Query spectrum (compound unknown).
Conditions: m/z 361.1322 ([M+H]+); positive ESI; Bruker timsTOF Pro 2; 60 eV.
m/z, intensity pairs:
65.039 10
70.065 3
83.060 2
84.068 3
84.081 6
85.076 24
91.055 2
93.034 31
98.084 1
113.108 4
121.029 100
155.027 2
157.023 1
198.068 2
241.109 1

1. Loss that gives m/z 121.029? C12H17ClN2O
2. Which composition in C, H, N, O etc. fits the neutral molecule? C19H21ClN2O3
3. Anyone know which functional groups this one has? amide; phenol; tertiary amine; benzene ring; piperazine; aryl chloride
4. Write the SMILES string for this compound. O=C(c1ccccc1O)N1CCN(CCOc2ccc(Cl)cc2)CC1
